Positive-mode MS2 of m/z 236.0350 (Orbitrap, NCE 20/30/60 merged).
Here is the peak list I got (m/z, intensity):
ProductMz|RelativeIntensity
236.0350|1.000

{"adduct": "[M+Na]+", "formula": "C9H11NO3S", "smiles": "O=C(O)Cc1csc(C2CCOC2)n1"}
